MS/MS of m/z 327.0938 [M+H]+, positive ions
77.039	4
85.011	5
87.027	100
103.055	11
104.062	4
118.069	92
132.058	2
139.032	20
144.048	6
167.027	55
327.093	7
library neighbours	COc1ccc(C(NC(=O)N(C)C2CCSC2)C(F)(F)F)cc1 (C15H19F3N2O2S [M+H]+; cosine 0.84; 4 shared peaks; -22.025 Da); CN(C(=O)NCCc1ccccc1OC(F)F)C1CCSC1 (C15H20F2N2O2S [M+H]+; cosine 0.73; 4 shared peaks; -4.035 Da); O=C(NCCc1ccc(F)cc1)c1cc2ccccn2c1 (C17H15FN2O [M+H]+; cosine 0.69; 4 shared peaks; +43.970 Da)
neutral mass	326.0856
candidate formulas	C13H13ClF2N6 (+2.1 ppm), C14H24Cl2O2S (-2.7 ppm), C15H19ClN2O2S (+2.9 ppm), C13H12F6N2O (+3.5 ppm), C16H17F2O3P (-5.6 ppm); 83 CHNOPSFCl formulas within 10 ppm
formula	C15H19ClN2O2S
fragments	144.048 C6H10NOS+; 139.032 C6H7N2S+; 118.069 C5H12NS+; 104.062 C8H8+; 103.055 C8H7+; 87.027 C4H7S+; 85.011 C4H5S+; 77.039 C6H5+
smiles	CN(C(=O)NCc1cc(Cl)cc2c1OCC2)C1CCSC1
name	1-[(5-chloro-2,3-dihydro-1-benzofuran-7-yl)methyl]-3-methyl-3-(thiolan-3-yl)urea
instrument	Bruker timsTOF Pro 2
collision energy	stepped 20/40/60 eV
ccs	173.4
